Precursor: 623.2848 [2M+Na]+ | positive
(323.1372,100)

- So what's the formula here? C17H20N2O3
- Double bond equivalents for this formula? 9
- Instrument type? Bruker timsTOF Pro 2
- Collision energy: 20/40/60 eV combined
- CCS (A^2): 246.6
